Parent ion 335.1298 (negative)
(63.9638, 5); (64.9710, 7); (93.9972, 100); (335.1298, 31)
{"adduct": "[M-H]-", "neutral_mass": "336.1368", "formula": "C14H20N6O2S", "fragments": "93.9972 CH4NO2S-; 64.9710 HO2S-; 63.9638 O2S-", "smiles": "CNS(=O)(=O)C1CCN(c2ccc(-n3nc(C)cc3C)nn2)C1", "instrument": "Bruker timsTOF Pro 2", "collision_energy": "20/40/60 eV combined", "ccs": "189.4"}
